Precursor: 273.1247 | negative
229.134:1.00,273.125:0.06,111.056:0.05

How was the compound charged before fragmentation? [M-H]-. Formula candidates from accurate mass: C15H18N2O3 (+0.9 ppm), C13H20F2N2S (+1.6 ppm), C8H18N8OS (-1.6 ppm), C15H21ClF2 (+7.3 ppm); 19 CHNOPSFCl formulas within 10 ppm. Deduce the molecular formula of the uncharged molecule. C15H18N2O3. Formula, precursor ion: C15H17N2O3-. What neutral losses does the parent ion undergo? CO2 (carbon dioxide) to 229.134. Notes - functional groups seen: carboxylic acid; tertiary amine; benzene ring. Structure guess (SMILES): Cc1ccc(C)c(CN(C)Cc2nc(C(=O)O)co2)c1. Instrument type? Bruker timsTOF Pro 2. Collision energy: 20 eV. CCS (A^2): 175.1.
